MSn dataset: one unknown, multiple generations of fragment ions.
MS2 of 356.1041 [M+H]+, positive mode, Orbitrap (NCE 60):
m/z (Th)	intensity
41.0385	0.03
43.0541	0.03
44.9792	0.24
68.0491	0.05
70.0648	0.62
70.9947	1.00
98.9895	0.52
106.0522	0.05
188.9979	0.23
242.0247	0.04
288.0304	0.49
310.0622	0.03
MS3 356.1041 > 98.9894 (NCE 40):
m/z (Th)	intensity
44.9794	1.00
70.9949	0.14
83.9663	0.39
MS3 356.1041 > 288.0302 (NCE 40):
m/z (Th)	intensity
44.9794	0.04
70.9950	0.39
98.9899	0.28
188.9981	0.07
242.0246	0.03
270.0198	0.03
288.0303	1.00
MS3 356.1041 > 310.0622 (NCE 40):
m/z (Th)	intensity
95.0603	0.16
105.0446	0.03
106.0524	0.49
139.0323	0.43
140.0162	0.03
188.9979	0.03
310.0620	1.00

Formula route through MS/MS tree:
C16H17F3N3OS+ -(CH9FN2)-> C15H8F2NOS+
C16H17F3N3OS+ -(C2H6O)-> C14H11F3N3S+
Formula	C16H16F3N3OS
Smiles	Cc1sc(-c2ccc(C(F)(F)F)cc2)nc1C(=O)N1CCC(N)C1
